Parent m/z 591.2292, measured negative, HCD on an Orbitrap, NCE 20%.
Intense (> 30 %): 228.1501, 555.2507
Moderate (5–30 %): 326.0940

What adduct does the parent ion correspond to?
[M+Cl]-
Which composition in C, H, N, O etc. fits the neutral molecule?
C31H33FN6O3
Detected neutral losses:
ClH (hydrogen chloride) to 555.2507
Rings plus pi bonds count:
18
Likely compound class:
Organoheterocyclic compounds > Azoles > Pyrazoles
Identify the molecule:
Pexmetinib
Inferred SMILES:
Cc1ccc(-n2nc(C(C)(C)C)cc2NC(=O)NCc2cc(F)ccc2Oc2ccc3c(cnn3CCO)c2)cc1
